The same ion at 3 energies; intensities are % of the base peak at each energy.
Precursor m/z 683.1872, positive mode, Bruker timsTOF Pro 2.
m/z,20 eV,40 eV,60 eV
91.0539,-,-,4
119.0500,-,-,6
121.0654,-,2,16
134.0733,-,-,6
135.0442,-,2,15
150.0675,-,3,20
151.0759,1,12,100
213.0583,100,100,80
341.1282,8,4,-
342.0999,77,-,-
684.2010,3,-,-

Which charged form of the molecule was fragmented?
[2M+H]+
Annotate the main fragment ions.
213.0583 C10H13O3S+
Which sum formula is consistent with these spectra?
C16H17F2NO3S
Write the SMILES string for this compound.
COc1cc(C(C)Nc2ccc(F)c(F)c2)ccc1S(C)(=O)=O
